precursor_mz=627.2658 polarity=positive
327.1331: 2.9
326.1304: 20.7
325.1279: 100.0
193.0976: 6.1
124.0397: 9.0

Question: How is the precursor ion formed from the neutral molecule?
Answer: [2M+Na]+
Question: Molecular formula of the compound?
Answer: C15H18N4O3
Question: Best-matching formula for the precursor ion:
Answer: C30H36N8NaO6+
Question: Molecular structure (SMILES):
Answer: CCc1ocnc1C(=O)N1CCCC1c1noc(C2CC2)n1
Question: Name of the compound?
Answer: 5-cyclopropyl-3-[1-(5-ethyl-1,3-oxazole-4-carbonyl)pyrrolidin-2-yl]-1,2,4-oxadiazole
Question: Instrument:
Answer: Bruker timsTOF Pro 2
Question: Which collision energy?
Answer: stepped 20/40/60 eV
Question: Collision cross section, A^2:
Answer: 243.2
